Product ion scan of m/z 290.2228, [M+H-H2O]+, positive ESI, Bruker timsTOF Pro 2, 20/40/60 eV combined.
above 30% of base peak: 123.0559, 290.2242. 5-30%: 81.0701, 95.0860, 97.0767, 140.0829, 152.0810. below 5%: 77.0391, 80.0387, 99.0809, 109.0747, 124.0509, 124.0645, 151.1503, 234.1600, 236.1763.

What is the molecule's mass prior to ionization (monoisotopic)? 307.2260. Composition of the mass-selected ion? C17H28N3O+. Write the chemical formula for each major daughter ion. 152.0810 C7H10N3O+; 140.0829 C6H10N3O+; 123.0559 C6H7N2O+; 95.0860 C7H11+; 81.0701 C6H9+. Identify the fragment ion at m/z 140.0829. C6H10N3O+. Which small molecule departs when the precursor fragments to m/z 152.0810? C10H18. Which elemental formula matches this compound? C17H29N3O2. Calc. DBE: 5. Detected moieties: amide, alcohol, pyrazole. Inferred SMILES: Cc1cc(C(=O)NCC2(O)CCC(C(C)(C)C)CC2)n(C)n1.
